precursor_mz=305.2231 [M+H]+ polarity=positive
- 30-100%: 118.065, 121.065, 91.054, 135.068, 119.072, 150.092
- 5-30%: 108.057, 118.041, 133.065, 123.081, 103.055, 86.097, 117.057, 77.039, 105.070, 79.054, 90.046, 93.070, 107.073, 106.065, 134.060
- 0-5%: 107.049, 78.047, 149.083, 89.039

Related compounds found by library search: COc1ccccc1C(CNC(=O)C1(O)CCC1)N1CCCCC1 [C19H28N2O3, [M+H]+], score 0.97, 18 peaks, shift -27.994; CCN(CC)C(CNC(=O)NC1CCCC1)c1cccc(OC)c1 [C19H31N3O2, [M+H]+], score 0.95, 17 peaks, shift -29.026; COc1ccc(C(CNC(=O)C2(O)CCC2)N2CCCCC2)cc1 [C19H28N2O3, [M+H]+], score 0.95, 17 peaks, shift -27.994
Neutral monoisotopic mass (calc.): 304.2151
Composition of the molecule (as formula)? C18H28N2O2
Substructure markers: 91.054 = benzyl/tropylium
Propose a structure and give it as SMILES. COc1ccc(C(CNC(=O)C(C)C)N2CCCCC2)cc1
MS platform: Bruker timsTOF Pro 2
CE: 60 eV
Collision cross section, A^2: 176.3
